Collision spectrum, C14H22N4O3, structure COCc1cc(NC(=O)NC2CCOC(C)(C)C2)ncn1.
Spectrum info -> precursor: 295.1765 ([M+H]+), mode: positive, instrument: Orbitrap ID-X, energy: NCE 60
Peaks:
S >30% at m/z 54.034 [C3H4N+], 81.044 [C4H5N2+], 140.081 [C6H10N3O+].
M 5-30% at m/z 108.055 [C5H6N3+].
W <5% at m/z 55.054 [C4H7+], 69.070 [C5H9+], 109.063 [C5H7N3+], 166.061 [C7H8N3O2+].
